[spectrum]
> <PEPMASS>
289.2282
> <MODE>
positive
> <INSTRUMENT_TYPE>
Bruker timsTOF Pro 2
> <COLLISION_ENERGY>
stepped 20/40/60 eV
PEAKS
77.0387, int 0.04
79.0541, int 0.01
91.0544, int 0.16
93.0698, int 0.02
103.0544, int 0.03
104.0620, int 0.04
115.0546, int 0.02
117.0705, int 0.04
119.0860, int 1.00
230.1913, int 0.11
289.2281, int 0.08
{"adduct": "[M+H]+", "formula": "C18H28N2O", "smiles": "Cc1cc(C)ccc1CNC(CC(N)=O)C1CCCCC1", "name": "3-cyclohexyl-3-{[(2,4-dimethylphenyl)methyl]amino}propanamide"}
